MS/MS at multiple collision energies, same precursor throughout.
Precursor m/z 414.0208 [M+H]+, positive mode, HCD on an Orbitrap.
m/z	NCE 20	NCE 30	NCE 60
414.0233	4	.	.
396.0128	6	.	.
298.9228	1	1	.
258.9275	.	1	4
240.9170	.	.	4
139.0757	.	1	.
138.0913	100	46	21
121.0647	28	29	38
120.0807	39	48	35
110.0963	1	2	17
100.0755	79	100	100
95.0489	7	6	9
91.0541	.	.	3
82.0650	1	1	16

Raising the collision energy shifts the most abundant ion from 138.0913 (C8H12NO+) to 100.0755 (C5H10NO+).
Question: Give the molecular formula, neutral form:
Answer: C16H17BrClN3O3
Question: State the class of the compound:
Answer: Organoheterocyclic compounds > Diazanaphthalenes > Benzodiazines
Question: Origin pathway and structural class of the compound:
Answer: Alkaloids > Anthranilic acid alkaloids > Quinazoline alkaloids
Question: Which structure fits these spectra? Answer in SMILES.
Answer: O=C(CC1NCCCC1O)Cn1cnc2cc(Br)c(Cl)cc2c1=O
Question: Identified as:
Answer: Halofuginone
